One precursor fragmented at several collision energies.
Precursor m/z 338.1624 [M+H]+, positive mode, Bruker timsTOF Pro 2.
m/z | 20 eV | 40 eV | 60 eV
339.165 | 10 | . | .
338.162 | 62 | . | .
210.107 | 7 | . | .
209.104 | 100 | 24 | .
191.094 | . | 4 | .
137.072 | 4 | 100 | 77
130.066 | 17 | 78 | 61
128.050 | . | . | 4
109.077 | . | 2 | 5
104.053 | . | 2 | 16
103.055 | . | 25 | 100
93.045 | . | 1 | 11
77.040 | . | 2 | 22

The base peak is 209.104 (C9H13N4O2+) when the collision energy is low and 103.055 (C8H7+) when it is high.
1. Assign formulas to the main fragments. 209.104 C9H13N4O2+, 130.066 C9H8N+, 103.055 C8H7+, 77.040 C6H5+
2. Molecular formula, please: C18H19N5O2
3. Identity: N-[1-(4-cyanophenyl)ethyl]-6-(morpholin-4-yl)pyrimidine-4-carboxamide
4. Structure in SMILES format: CC(NC(=O)c1cc(N2CCOCC2)ncn1)c1ccc(C#N)cc1
